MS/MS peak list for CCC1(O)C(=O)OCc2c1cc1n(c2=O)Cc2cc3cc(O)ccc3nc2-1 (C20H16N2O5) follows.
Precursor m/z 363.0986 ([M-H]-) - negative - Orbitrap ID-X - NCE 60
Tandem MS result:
mz	Height
182.0481	0.08
195.0558	0.03
219.0558	0.11
233.0713	0.40
234.0791	1.00
245.0714	0.03
246.0790	0.06
249.0658	0.06
259.0866	0.06
262.0737	0.45
275.0818	0.13
276.0899	0.04
277.0605	0.07
291.1122	0.04
303.0761	0.10
319.1075	0.26
